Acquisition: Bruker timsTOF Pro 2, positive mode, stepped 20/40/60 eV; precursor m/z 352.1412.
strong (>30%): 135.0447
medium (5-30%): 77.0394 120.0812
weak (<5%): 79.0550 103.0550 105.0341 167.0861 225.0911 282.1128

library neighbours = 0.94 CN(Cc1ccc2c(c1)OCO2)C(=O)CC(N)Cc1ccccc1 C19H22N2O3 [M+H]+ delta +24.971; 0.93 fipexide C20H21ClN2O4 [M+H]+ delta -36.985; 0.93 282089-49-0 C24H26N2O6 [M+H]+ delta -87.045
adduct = [M+H]+
neutral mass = 351.1331
formula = C18H17N5O3
diagnostic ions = 135.0447 = methylenedioxybenzyl or methoxybenzoyl, 77.0394 = phenyl
smiles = O=C(NCc1ccc2c(c1)OCO2)C(Cc1ccccc1)n1cnnn1
